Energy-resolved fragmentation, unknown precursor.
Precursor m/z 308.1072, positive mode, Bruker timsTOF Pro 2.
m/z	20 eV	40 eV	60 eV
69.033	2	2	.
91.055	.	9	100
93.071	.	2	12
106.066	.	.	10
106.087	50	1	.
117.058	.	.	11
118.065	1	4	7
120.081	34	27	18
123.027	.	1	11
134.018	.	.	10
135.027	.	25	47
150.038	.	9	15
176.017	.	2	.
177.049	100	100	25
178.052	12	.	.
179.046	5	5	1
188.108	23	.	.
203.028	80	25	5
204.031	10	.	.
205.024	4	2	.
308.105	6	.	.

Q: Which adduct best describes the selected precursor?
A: [M+H]+
Q: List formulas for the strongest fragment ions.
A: 203.028 C10H7N2OS+, 177.049 C9H9N2S+, 106.087 C4H12NO2+
Q: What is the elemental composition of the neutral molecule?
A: C14H17N3O3S
Q: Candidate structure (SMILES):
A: CC(CO)(CO)NC(=O)Nc1ncc(-c2ccccc2)s1
